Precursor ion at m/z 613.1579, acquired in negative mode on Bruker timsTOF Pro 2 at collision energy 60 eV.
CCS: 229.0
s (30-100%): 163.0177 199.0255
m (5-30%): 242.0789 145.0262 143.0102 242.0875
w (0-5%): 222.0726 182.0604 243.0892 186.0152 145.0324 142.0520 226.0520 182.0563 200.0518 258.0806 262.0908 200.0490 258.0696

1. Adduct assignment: [2M-H]-
2. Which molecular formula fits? C13H13F4NO3
3. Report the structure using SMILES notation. FC(F)(F)c1cccc(C(=O)NC(C(=O)O)C(C)C)c1F
